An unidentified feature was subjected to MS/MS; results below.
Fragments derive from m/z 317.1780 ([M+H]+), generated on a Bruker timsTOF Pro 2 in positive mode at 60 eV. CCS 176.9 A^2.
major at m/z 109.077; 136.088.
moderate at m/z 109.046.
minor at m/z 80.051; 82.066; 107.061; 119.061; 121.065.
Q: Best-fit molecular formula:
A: C17H21FN4O
Q: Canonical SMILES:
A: CCN(Cc1cccc(F)c1)C(=O)C1NCCc2c1cnn2C
